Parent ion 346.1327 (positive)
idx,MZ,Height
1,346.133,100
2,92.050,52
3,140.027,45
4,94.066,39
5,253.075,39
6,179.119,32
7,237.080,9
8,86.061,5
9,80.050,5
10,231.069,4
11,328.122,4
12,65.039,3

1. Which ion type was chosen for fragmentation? [M+H]+
2. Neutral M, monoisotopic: 345.1244
3. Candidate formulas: C18H20ClN3O2 (+3.0 ppm), C15H24Cl2F3N (+4.7 ppm), C10H17FN9O2P (+7.9 ppm), C11H16F5N5O2 (+8.7 ppm), C8H24ClN9S2 (-8.8 ppm); 64 CHNOPSFCl formulas within 10 ppm
4. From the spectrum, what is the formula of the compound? C18H20ClN3O2
5. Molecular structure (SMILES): O=C1C(N(CCO)Cc2cccnc2)CCN1c1ccccc1Cl
6. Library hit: 1-(2-chlorophenyl)-3-[(2-hydroxyethyl)[(pyridin-3-yl)methyl]amino]pyrrolidin-2-one
7. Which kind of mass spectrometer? Bruker timsTOF Pro 2
8. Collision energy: 20/40/60 eV combined
9. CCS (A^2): 178.9
